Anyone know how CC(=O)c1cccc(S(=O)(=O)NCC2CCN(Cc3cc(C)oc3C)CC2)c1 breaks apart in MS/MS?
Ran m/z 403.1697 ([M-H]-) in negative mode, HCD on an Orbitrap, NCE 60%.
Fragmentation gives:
183.0106  1.00; 119.0492  0.84; 64.9695  0.56; 63.9617  0.36; 134.0600  0.22; 166.0080  0.13; 198.0214  0.10; 135.0441  0.09; 295.1100  0.07; 231.1485  0.06; 229.1328  0.03; 138.0133  0.03
